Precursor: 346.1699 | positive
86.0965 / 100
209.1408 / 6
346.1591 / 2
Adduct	[M+H]+
Candidate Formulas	C12H26F2N3O4P (-0.8 ppm), C17H23N5OS (+0.8 ppm), C14H24FN5O2S (-2.5 ppm), C9H27N7O3S2 (+2.7 ppm), C16H28ClN3OS (-4.5 ppm); 24 CHNOPSFCl formulas within 5 ppm
Formula	C17H23N5OS
Groups	tertiary amine, benzene ring
Smiles	CCC(Oc1ccccc1)c1nn2c(CN(CC)CC)nnc2s1
Instrument	Orbitrap ID-X
Collision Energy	NCE 30%
